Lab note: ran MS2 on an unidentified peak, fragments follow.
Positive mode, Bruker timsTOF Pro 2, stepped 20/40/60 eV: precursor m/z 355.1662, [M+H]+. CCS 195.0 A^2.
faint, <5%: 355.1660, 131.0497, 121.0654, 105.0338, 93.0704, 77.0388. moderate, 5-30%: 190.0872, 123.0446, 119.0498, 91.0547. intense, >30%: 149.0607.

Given [M+H]+, one obtains M = 355.1662 - 1.0073 = 354.1589 Da.
10 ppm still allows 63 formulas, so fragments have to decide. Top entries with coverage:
C17H23FN2O5 -0.5 ppm, 100%
C13H22N8O2S +0.8 ppm, 100%
C20H22N2O4 +2.7 ppm, 100%
Result: C20H22N2O4 (+2.7 ppm, RDBE 11). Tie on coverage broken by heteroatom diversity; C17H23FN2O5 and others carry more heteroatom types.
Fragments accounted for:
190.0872 C11H12NO2+, loss of C9H11NO2
149.0607 C9H9O2+, loss of C11H14N2O2
123.0446 C7H7O2+, loss of C13H16N2O2
121.0654 C8H9O+, loss of C12H14N2O3
119.0498 C8H7O+, loss of C12H16N2O3
91.0547 C7H7+, loss of C13H16N2O4; benzyl/tropylium
Substructures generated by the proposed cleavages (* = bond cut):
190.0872 *C(=O)CCNC(=O)c1ccccc1C
149.0607 *Cc1ccc2c(c1)OCCO2
121.0654 *C(=O)c1ccccc1C
119.0498 *C(=O)c1ccccc1C
Answer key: N-[(2,3-dihydro-1,4-benzodioxin-6-yl)methyl]-3-[(2-methylphenyl)formamido]propanamide (C20H22N2O4); SMILES Cc1ccccc1C(=O)NCCC(=O)NCc1ccc2c(c1)OCCO2
